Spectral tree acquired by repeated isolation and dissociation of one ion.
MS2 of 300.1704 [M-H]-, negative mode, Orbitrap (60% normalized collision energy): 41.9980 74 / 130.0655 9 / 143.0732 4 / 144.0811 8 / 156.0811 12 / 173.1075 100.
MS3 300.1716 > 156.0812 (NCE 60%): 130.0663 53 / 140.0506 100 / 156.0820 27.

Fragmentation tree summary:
C17H22N3O2- -(C6H12N2O2)-> C11H10N-
- Give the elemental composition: C17H23N3O2
- Enter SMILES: Cc1cccc2[nH]cc(CCNC(=O)NC3CCOCC3)c12
